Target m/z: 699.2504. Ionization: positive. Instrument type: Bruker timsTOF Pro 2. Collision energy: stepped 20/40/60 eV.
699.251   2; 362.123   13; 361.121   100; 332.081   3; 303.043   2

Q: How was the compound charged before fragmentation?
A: [2M+Na]+
Q: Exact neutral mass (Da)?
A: 338.1300
Q: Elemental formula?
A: C16H22N2O4S
